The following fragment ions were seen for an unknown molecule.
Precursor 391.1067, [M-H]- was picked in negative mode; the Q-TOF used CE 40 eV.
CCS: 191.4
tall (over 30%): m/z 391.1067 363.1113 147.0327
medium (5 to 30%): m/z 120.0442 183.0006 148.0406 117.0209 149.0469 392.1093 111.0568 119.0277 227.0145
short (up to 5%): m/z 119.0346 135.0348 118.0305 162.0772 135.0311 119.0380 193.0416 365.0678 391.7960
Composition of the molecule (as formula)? C17H20N4O5S
Proposed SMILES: C1(c2cnn(C)c2)OCCCC1NS(=O)(=O)c1ccc2c(c1)NC(=O)CO2
Identify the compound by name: N-[(2R,3S)-2-(1-methyl-1H-pyrazol-4-yl)oxan-3-yl]-3-oxo-3,4-dihydro-2H-1,4-benzoxazine-6-sulfonamide
